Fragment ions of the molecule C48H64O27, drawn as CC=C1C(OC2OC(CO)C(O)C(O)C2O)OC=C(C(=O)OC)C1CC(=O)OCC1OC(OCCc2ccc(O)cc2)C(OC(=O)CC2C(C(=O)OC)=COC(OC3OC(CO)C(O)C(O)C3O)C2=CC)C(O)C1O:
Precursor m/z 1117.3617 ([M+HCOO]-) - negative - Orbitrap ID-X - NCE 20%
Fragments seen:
59.0132[10]
89.0237[29]
101.0239[18]
113.0237[13]
119.0342[19]
143.0342[11]
161.0444[12]
179.0552[56]
223.0601[100]
299.1125[36]
385.1132[10]
403.1237[98]
421.1492[7]
453.1394[11]
523.1808[30]
685.2337[30]
